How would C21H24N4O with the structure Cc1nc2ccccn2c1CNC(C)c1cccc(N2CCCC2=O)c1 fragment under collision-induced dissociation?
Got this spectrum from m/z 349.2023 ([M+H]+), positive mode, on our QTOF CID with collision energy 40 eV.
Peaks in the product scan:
strong (>30%): 145.0768 [C9H9N2+] 133.0768 [C8H9N2+]
medium (5-30%): 188.1080 [C12H14NO+]
weak (<5%): 170.0962 [C12H12N+] 78.0342
Ion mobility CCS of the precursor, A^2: 173.7
